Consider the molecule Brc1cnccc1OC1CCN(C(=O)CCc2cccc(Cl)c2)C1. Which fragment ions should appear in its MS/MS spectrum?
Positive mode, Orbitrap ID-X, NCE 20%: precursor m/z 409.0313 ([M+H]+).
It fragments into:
strong (30-100%): 70.0649 [C4H8N+]; 173.9547 [C5H5BrNO+]. medium (5-30%): 236.0836 [C13H15ClNO+]; 409.0308 [C18H19BrClN2O2+].
